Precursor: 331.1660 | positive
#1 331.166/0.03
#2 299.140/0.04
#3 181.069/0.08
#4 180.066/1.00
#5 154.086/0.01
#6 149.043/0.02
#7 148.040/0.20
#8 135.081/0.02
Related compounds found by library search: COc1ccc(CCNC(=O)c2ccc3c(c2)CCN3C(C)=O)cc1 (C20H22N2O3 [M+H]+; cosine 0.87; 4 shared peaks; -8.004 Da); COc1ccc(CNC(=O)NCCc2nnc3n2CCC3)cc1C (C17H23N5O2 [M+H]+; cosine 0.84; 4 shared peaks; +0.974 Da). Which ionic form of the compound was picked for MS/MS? [M+H]+. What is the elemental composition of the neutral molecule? C18H22N2O4. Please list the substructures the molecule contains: ester; amide; methoxy; benzene ring. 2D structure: COC(=O)c1[nH]c(C)c(C(=O)NCCc2ccccc2OC)c1C. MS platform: Bruker timsTOF Pro 2. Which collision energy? 20 eV. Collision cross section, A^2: 180.4.
